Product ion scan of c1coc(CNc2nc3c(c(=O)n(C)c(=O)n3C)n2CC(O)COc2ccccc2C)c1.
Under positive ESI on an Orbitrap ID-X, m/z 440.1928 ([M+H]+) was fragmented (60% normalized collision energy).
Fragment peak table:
        mz       Int.      label
================================
  238.0934        124 C9H12N5O3+
  235.1550         61
  234.0985        132 C10H12N5O2+
  208.0827         97 C8H10N5O2+
  192.1129        213
  192.0764         62
  179.0925         62  C8H11N4O+
  177.0768         69   C8H9N4O+
  147.0801        119   C10H11O+
  119.0851        126     C9H11+
   96.0805         72
   91.0539         63      C7H7+
   84.0440         67
   81.0331       1000     C5H5O+
   70.0649         57     C4H8N+
   53.0383        146      C4H5+
